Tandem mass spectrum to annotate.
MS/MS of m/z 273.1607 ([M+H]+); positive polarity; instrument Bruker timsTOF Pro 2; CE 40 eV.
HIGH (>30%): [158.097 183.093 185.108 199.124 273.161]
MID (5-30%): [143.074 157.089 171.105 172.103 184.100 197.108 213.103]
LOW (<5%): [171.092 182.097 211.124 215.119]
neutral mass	272.1525
precursor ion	C16H21N2O2+
fragments	199.124 C13H15N2+; 185.108 C12H13N2+; 183.093 C12H11N2+; 158.097 C11H12N+; 143.074 C10H9N+
neutral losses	C3H6O2 (C3H6O2 (methyl acetate or propionic acid)) to 199.124; C4H8O2 (C4H8O2) to 185.108
formula	C16H20N2O2
rdbe	8
groups	alcohol, aniline nitrogen, benzene ring, pyridine, morpholine
smiles	Cc1nc2ccccc2c(N2CCOC(CO)C2)c1C
